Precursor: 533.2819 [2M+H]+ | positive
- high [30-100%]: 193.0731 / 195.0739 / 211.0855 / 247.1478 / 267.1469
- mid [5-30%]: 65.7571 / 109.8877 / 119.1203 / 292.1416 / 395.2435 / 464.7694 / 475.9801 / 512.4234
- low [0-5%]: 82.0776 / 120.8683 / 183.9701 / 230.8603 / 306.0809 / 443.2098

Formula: C12H18N4O3
Fragments: 267.1469 C12H19N4O3+, 193.0731 C8H9N4O2+
Smiles: CC(C)(C)n1cnc(C(=O)NCC2(C(=O)O)CC2)n1
Instrument: Bruker timsTOF Pro 2
Collision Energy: 40 eV
Ccs: 224.4
